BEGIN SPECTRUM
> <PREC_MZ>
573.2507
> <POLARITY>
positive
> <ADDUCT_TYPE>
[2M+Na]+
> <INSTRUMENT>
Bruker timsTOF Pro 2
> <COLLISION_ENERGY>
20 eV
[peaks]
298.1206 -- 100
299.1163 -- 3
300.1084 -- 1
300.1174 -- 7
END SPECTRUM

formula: C11H21N3O3S
